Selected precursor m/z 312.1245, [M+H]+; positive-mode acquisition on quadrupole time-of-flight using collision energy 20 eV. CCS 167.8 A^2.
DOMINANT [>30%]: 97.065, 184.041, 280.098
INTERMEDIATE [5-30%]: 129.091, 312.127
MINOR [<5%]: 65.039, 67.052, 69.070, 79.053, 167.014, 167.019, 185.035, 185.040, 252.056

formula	C15H18FNO5
precursor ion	C15H19FNO5+
rdbe	7
smiles	COCC1(NC(=O)c2ccc(C(=O)O)cc2F)CCOCC1
name	3-fluoro-4-{[4-(methoxymethyl)oxan-4-yl]carbamoyl}benzoic acid
